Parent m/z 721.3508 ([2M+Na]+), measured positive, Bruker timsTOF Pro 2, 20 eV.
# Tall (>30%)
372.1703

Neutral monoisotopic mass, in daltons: 349.1802
Based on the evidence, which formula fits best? C18H24FN3O3
rdbe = 8
